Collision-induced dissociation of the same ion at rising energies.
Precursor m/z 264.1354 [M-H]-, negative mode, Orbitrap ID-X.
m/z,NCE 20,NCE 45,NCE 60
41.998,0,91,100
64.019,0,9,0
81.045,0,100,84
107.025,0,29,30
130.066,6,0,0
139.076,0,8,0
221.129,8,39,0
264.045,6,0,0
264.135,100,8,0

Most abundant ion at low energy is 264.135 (C13H18N3O3-); at high energy it is 41.998 (CNO-).
Question: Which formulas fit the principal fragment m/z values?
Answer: 221.129 C12H17N2O2-; 107.025 C5H3N2O-; 81.045 C4H5N2-; 41.998 CNO-
Question: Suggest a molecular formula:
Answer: C13H19N3O3
Question: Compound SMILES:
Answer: CCC1CC(C(=O)Nc2c[nH]c(C(N)=O)c2)CCO1
